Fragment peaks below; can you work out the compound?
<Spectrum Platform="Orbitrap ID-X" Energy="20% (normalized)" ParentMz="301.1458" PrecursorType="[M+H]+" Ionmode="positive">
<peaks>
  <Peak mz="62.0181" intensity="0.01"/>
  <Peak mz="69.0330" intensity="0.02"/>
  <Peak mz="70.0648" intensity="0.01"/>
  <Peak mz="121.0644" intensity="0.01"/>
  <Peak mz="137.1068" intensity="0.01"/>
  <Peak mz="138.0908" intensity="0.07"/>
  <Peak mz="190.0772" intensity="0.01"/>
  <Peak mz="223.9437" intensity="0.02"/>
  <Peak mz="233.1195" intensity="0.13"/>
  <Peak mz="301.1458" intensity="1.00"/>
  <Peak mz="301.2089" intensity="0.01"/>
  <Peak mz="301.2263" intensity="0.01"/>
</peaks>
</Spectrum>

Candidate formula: C16H17FN4O
Please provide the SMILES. O=C(C1CC1)N1CCN(c2ncnc3ccc(F)cc23)CC1
